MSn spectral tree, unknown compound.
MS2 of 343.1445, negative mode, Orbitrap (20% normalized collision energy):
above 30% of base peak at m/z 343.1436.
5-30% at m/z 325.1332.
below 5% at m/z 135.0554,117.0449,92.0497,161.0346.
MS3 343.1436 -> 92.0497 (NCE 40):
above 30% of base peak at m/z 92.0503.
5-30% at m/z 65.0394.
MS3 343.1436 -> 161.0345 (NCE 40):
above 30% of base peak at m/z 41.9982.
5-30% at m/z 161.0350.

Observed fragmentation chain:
C22H19N2O2- -(C16H13NO2)-> C6H6N-
C22H19N2O2- -(C14H14)-> C8H5N2O2-
Question: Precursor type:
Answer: [M-H]-
Question: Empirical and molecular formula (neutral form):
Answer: C22H20N2O2
Question: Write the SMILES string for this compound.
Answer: NC(=O)c1ccccc1NC(=O)c1ccccc1CCc1ccccc1
Question: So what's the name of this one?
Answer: N-(2-carbamoylphenyl)-2-phenethylbenzamide
